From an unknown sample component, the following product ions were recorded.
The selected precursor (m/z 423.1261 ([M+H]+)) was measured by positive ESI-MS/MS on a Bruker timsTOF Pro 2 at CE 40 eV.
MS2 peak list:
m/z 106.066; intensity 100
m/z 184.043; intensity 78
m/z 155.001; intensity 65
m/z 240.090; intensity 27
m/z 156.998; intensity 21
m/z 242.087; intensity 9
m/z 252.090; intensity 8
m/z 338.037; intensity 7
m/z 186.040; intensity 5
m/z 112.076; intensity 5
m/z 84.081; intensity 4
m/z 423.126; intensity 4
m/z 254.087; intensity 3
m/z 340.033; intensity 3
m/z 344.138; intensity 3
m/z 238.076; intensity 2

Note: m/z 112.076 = C6H10NO+. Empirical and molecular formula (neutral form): C19H23ClN4O3S. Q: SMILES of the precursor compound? CS(=O)(=O)Nc1ccc(CNc2ncc(C(=O)N3CCCCC3)cc2Cl)cc1.
